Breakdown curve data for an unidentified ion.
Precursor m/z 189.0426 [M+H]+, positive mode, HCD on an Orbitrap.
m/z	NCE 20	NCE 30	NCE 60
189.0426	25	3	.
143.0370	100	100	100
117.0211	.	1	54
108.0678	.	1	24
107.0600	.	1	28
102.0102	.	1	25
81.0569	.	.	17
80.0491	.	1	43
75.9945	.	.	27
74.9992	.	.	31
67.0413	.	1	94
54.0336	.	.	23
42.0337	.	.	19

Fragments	143.0370 C6H8ClN2+, 117.0211 C4H6ClN2+, 108.0678 C6H8N2+, 107.0600 C6H7N2+
Formula	C7H9ClN2O2
Smiles	Cc1nn(C(C)C(=O)O)cc1Cl
